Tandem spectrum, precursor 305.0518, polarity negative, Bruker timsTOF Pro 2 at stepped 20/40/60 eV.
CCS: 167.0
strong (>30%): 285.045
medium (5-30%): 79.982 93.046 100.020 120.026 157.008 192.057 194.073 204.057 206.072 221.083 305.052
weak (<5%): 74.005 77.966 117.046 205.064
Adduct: [M-H]-
Formula: C13H11FN4O2S
Precursor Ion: C13H10FN4O2S-
Smiles: N#Cc1ccc(CNc2ncccc2S(N)(=O)=O)c(F)c1
